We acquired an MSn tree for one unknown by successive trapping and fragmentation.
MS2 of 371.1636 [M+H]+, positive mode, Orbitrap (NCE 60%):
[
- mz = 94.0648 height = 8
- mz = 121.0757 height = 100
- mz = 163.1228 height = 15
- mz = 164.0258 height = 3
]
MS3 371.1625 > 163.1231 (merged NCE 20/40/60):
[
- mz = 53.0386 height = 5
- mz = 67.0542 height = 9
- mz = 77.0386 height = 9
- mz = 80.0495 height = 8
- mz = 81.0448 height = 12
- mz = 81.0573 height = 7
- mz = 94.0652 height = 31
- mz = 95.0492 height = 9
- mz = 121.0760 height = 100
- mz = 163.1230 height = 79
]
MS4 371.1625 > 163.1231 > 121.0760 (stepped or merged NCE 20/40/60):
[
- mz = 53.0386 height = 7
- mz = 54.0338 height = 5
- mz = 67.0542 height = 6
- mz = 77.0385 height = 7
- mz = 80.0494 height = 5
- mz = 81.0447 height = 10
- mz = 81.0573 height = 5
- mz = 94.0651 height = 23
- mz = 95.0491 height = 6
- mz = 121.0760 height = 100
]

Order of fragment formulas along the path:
C20H24ClN4O+ -(C10H9ClN2O)-> C10H15N2+ -(C3H6)-> C7H9N2+
Question: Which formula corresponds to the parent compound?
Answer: C20H23ClN4O
Question: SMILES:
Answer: CC(C)n1cc2c(n1)C(NC(=O)Cc1c[nH]c3cccc(Cl)c13)CCC2
Question: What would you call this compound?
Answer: 2-(4-chloro-1H-indol-3-yl)-N-[2-(propan-2-yl)-4,5,6,7-tetrahydro-2H-indazol-7-yl]acetamide
